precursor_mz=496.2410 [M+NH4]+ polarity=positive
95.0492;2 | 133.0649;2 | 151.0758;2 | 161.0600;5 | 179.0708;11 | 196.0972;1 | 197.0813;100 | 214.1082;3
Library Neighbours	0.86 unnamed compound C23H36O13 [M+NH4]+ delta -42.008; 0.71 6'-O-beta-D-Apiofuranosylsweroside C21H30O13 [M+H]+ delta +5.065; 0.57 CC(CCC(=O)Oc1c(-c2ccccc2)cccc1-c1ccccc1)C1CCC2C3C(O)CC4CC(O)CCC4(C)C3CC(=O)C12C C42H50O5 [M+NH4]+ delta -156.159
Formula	C21H34O12
Fragments	197.0813 C10H13O4+; 179.0708 C10H11O3+; 161.0600 C10H9O2+
Np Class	Terpenoids > Monoterpenoids
Smiles	CC(C)CC(=O)OC1OC=C(COC2OC(CO)C(O)C(O)C2O)C2CC(O)C(O)(CO)C12
Name	Kanokoside B
Main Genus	Viburnum
Instrument	Orbitrap ID-X
Collision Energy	NCE 20
